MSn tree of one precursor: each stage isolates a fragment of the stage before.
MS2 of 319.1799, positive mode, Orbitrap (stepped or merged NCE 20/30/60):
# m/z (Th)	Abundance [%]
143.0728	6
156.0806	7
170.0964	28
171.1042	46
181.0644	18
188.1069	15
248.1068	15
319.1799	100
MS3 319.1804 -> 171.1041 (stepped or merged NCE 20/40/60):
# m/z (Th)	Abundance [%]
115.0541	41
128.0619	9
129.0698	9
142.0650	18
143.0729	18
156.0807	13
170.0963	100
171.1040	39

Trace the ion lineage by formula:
C21H23N2O+ -(C9H10NO)-> C12H13N+
- Identify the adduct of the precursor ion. [M+H]+
- What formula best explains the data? C21H22N2O
- Please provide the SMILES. C(C)c1nc2ccccc2c(C(=O)Nc2c(C)cccc2C)c1C
